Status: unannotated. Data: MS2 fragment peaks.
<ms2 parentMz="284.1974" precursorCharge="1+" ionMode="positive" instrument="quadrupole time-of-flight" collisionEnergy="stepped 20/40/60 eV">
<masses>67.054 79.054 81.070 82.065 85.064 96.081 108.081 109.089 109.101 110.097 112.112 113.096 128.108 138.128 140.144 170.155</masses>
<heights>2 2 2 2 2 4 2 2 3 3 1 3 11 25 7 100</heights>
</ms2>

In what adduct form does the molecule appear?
[M+H]+
Neutral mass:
283.1896
What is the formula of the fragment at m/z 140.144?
C9H18N+
What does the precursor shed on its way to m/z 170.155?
C4H6N2O2
Molecular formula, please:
C14H25N3O3
Unsaturation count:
4
Detected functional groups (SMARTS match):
methoxy, tertiary amine, pyrrolidine
SMILES:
CCCC1(COC)CCCN1Cc1nc(COC)no1
